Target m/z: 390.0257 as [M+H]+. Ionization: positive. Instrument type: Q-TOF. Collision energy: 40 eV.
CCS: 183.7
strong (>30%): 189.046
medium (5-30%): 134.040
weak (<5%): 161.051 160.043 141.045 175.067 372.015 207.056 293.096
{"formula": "C17H13BrFN3O2", "rdbe": "12", "groups": "amide; methoxy; benzene ring; pyrazole; aryl fluoride; aryl bromide", "smiles": "COc1ccc(Br)cc1NC(=O)c1ccn(-c2ccc(F)cc2)n1", "name": "N-(5-bromo-2-methoxyphenyl)-1-(4-fluorophenyl)-1H-pyrazole-3-carboxamide"}
